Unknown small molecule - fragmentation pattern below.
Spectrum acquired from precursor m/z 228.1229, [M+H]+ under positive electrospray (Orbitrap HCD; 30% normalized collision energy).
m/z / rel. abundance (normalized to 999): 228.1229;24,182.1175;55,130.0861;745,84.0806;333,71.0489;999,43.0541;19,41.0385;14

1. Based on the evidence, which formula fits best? C11H17NO4
2. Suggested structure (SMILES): O=C(O)C1CCCCN1C(=O)C1CCCO1
